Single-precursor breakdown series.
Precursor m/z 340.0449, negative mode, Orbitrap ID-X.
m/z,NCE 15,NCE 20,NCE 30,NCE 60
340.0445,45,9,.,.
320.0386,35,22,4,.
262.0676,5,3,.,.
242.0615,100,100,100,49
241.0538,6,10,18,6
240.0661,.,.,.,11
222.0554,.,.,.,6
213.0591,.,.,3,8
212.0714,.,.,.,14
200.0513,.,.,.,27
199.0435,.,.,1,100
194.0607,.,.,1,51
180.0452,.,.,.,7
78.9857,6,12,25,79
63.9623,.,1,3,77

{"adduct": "[M-H]-", "fragments": "320.0386 C15H11FNO4S-; 242.0615 C14H9FNO2-; 241.0538 C14H8FNO2-; 200.0513 C12H7FNO-; 78.9857 CH3O2S-; 63.9623 O2S-", "formula": "C15H13F2NO4S", "class": "Benzenoids > Benzene and substituted derivatives > Diphenylethers", "smiles": "CC(=O)c1ccc(NS(C)(=O)=O)c(Oc2ccc(F)cc2F)c1"}
